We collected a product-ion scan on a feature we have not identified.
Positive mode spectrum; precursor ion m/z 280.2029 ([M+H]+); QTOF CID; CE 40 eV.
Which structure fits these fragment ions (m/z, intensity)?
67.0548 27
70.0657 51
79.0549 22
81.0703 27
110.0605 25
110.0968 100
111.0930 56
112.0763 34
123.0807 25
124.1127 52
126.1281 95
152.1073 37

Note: [M+H]+ assumed; M = 280.2029 - 1.0073 = 279.1956 Da.
My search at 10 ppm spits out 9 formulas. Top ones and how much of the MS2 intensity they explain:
C8H25N9S +0.9 ppm, 74%
C15H25N3O2 +3.4 ppm, 100%
C8H22FN9O +8.9 ppm, 87%
With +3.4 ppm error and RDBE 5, C15H25N3O2 fits the fragments better than the alternatives.
Fragment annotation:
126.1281 C8H16N+, loss of C7H10N2O2
124.1127 C8H14N+, loss of C7H12N2O2
111.0930 C6H11N2+, loss of C9H15NO2
110.0968 C7H12N+, loss of C8H14N2O2
70.0657 C4H8N+, loss of C11H18N2O2
Correct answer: NC(=O)CC1(CNC(=O)N2CCCC(C3CC3)C2)CC1 with formula C15H25N3O2
